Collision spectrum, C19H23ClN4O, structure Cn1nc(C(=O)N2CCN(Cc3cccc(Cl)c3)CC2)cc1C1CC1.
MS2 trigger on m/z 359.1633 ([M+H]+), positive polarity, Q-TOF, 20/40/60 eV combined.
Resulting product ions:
w (up to 5%) at m/z 218.130.
m (5 to 30%) at m/z 125.016	316.122	192.114	273.080.
s (over 30%) at m/z 149.072	359.164.
